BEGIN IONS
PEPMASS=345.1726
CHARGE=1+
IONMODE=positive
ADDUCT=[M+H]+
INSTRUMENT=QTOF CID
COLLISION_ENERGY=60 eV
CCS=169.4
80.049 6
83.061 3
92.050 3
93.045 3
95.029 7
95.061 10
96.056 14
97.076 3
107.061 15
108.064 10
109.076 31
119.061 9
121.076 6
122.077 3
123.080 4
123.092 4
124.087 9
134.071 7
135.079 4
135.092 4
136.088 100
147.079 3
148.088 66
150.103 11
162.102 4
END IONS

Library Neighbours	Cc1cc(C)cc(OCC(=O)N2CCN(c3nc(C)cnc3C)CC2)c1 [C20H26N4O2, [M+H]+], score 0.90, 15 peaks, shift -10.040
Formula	C18H21FN4O2
Groups	amide; benzene ring; piperazine; aryl fluoride
Smiles	Cc1cnc(C)c(N2CCN(C(=O)COc3ccc(F)cc3)CC2)n1
Name	1-[4-(3,6-dimethylpyrazin-2-yl)piperazin-1-yl]-2-(4-fluorophenoxy)ethan-1-one
